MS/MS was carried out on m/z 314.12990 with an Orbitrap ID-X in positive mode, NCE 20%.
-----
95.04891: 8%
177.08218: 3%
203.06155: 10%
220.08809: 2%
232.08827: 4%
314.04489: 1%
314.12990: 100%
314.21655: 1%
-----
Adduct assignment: [M+H]+. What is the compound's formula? C17H16FN3O2. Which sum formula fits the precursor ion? C17H17FN3O2+. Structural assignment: Cn1nc(-c2ccc(F)cc2)cc1C(=O)NCCc1ccoc1.
